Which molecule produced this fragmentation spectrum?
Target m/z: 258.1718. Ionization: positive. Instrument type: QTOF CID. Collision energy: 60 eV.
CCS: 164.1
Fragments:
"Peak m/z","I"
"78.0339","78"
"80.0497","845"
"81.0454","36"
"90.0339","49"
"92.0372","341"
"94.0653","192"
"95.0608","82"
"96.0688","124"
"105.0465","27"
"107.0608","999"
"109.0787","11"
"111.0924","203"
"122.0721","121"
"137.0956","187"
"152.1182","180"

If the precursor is [M+H]+, then M = 258.1718 - 1.0073 = 257.1645 Da.
The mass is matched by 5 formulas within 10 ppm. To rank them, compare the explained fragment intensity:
C14H19N5 +1.9 ppm, 100%
C11H20FN5O -2.6 ppm, 99%
C13H24ClN3 -5.3 ppm, 54%
Top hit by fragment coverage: C14H19N5 [+1.9 ppm, RDBE 8]
Assigned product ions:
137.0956 C7H11N3+, loss of C7H9N2
107.0608 C6H7N2+, loss of C8H13N3
94.0653 C6H8N+, loss of C8H12N4
92.0372 C5H4N2+, loss of C9H16N3
80.0497 C5H6N+, loss of C9H14N4
Bond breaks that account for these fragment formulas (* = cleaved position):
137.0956 *N(C)Cc1ccc(N)nc1
107.0608 *Cc1ccc(N)nc1
94.0653 *Cc1ccc(*)nc1
92.0372 *c1ccc(N)nc1
Top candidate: N-[(6-aminopyridin-3-yl)methyl]-6-ethyl-N,2-dimethylpyrimidin-4-amine, C14H19N5, SMILES CCc1cc(N(C)Cc2ccc(N)nc2)nc(C)n1
